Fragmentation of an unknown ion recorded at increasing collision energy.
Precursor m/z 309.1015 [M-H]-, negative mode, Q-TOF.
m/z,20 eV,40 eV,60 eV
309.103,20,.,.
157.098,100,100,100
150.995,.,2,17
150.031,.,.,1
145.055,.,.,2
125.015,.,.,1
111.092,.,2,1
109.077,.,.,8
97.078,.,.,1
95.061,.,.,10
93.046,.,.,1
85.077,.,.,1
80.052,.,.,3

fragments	157.098 C7H13N2O2-; 150.995 C8H4ClO-
formula	C15H19ClN2O3
smiles	C(C(=O)N1CCC(C)(NCC(=O)O)C1)c1cccc(Cl)c1
